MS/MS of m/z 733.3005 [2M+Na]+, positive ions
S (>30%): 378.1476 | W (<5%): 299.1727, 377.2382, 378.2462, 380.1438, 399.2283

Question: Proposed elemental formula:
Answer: C16H25N3O4S
Question: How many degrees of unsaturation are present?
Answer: 6
Question: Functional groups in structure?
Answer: amide, sulfonamide, benzene ring, piperidine
Question: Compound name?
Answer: N-{[2-(ethoxymethyl)phenyl]methyl}-1-sulfamoylpiperidine-4-carboxamide
Question: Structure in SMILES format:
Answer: CCOCc1ccccc1CNC(=O)C1CCN(S(N)(=O)=O)CC1
Question: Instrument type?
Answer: Bruker timsTOF Pro 2
Question: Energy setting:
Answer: 40 eV
Question: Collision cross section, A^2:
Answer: 259.4
